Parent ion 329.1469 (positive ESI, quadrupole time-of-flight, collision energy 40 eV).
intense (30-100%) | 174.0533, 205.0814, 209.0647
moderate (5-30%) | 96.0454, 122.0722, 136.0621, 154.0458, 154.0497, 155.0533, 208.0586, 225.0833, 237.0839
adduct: [M+H]+
formula: C16H19F3N2O2
smiles: O=C1C(NC2CCOCC2)CCN1c1ccccc1C(F)(F)F
